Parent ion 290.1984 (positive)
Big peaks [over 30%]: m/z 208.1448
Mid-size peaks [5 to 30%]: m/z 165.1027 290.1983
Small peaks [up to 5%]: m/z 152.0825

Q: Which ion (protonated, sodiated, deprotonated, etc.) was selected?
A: [M+H]+
Q: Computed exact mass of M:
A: 289.1903
Q: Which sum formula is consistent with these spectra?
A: C15H23N5O
Q: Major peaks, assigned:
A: 208.1448 C11H18N3O+; 165.1027 C9H13N2O+; 152.0825 C7H10N3O+
Q: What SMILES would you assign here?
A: Cc1cnn(CCNC(=O)c2cc(C(C)(C)C)nn2C)c1
Q: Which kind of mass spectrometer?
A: Bruker timsTOF Pro 2
Q: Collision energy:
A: 20 eV
Q: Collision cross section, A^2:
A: 181.8
